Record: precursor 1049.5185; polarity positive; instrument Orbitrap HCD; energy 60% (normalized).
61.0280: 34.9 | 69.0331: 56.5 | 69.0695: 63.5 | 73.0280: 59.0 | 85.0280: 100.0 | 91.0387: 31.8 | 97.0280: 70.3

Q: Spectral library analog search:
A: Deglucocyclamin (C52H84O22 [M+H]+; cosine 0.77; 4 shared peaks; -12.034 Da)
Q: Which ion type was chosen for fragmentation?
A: [M+H]+
Q: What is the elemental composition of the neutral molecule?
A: C50H80O23
Q: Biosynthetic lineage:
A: Terpenoids; Steroids
Q: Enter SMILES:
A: C12CC(=O)C3(C)C(CC4OC5(CCC(C)CO5)C(C)C43)C1CCC1CC(OC3OC(CO)C(OC4OC(CO)C(O)C(OC5OCC(O)C(O)C5O)C4OC4OC(CO)C(O)C(O)C4O)C(O)C3O)CCC12C
Q: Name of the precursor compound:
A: Terrestrosin D
